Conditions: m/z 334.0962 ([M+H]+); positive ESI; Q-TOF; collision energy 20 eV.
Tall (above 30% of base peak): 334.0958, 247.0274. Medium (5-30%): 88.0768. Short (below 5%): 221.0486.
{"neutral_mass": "333.0880", "candidate_formulas": "C8H14F3N5O6 (-2.1 ppm), C16H16ClN3O3 (+2.7 ppm), C9H12F5N5O3 (+8.7 ppm); 75 CHNOPSFCl formulas within 10 ppm", "formula": "C16H16ClN3O3", "fragments": "247.0274 C12H8ClN2O2+, 88.0768 C4H10NO+", "smiles": "c1cc(NC(=O)N2CCC2CO)cc(Oc2ccccc2Cl)n1", "name": "N-[2-(2-chlorophenoxy)pyridin-4-yl]-2-(hydroxymethyl)azetidine-1-carboxamide"}
